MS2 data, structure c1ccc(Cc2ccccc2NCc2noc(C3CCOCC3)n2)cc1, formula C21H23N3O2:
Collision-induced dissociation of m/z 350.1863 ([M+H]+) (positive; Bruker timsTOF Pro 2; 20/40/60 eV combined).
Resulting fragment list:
{"ions": {"91.055": [503, "C7H7+"],"118.066": [342, "C8H8N+"],"130.053": [67, "C8H6N2+"],"146.072": [152, "C8H8N3+"],"147.079": 99,"196.113": [999, "C14H14N+"],"238.134": [84, "C15H16N3+"],"259.132": [221, "C14H17N3O2+"]}}
